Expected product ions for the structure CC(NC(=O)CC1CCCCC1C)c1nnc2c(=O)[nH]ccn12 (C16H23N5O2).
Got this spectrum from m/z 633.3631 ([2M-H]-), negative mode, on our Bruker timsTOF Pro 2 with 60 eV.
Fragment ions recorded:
316.1795 / 1.00
161.0469 / 0.10
135.0307 / 0.19
108.0203 / 0.04
